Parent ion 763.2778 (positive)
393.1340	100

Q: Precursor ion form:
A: [2M+Na]+
Q: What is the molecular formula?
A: C19H19FN4O3
Q: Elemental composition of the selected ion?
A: C38H38F2N8NaO6+
Q: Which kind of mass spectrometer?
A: Bruker timsTOF Pro 2
Q: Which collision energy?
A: 20 eV
Q: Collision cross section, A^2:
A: 269.9
